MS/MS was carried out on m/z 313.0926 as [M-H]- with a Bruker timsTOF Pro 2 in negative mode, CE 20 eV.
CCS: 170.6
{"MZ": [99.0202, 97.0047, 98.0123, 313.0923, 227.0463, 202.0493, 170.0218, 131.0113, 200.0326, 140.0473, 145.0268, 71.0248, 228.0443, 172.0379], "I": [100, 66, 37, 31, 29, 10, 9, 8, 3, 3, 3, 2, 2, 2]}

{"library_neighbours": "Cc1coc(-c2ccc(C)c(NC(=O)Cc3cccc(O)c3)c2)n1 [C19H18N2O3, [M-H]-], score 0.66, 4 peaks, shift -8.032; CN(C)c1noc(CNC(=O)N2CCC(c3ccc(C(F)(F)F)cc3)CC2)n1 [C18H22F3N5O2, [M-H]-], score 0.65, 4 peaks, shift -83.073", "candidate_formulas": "C10H14F4N4O3 (-1.0 ppm), C10H15ClN8O2 (-2.5 ppm), C13H13F3N4O2 (+2.6 ppm), C10H20ClFN4O2S (+6.1 ppm); 53 CHNOPSFCl formulas within 10 ppm", "formula": "C13H13F3N4O2", "precursor_ion": "C13H12F3N4O2-", "fragments": "202.0493 C9H7F3NO-; 200.0326 C9H5F3NO-; 170.0218 C8H3F3N-; 140.0473 C5H6N3O2-; 131.0113 C6H2F3-", "groups": "urea; benzene ring; aryl fluoride", "smiles": "Cc1noc(CNC(=O)N(C)Cc2cc(F)c(F)c(F)c2)n1"}
